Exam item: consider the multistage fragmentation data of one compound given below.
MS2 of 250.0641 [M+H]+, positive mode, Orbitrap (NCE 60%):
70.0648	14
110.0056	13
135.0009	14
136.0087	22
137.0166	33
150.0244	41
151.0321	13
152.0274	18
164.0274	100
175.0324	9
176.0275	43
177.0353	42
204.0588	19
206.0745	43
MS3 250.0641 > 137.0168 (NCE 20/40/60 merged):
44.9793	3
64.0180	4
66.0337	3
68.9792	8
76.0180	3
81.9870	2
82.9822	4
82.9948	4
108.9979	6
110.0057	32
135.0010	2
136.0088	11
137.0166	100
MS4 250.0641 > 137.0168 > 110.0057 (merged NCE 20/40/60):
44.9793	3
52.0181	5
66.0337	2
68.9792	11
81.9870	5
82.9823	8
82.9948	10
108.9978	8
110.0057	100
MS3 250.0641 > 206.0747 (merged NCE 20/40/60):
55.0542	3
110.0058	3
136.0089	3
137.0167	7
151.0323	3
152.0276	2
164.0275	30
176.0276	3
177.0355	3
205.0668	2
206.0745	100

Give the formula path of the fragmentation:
C11H12N3O2S+ -(C5H7NO2)-> C6H5N2S+ -(CHN)-> C5H4NS+
C11H12N3O2S+ -(CO2)-> C10H12N3S+
- Elemental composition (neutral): C11H11N3O2S
- Best-matching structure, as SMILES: O=C(O)C1CCCN1c1ncnc2sccc12
